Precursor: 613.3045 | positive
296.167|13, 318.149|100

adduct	[2M+Na]+
neutral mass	295.1584
formula	C16H22FNO3
instrument	Bruker timsTOF Pro 2
collision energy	20 eV
ccs	227.4
